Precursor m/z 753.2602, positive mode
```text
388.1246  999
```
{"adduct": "[2M+Na]+", "formula": "C18H18F3N3O2", "instrument": "Bruker timsTOF Pro 2", "collision_energy": "60 eV", "ccs": "257.8"}
